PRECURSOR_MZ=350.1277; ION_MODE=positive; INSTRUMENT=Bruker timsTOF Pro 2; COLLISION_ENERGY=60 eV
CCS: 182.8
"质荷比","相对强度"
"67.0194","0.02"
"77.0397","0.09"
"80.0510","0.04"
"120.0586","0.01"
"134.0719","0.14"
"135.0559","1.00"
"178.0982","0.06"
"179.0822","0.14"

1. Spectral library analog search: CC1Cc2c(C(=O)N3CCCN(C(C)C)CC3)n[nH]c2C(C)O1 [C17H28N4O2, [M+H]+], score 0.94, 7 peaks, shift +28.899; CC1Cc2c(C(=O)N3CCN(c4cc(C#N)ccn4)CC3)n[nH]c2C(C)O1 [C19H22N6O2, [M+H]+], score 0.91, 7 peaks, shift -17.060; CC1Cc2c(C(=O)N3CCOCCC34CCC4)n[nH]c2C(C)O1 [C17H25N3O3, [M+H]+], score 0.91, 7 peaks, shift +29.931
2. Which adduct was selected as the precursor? [M+H]+
3. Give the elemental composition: C17H20ClN3O3
4. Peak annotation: 179.0822 C9H11N2O2+; 178.0982 C9H12N3O+; 135.0559 C7H7N2O+; 134.0719 C7H8N3+; 77.0397 C6H5+
5. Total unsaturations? 9
6. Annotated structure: CC1Cc2c(C(=O)NCCOc3ccccc3Cl)n[nH]c2C(C)O1
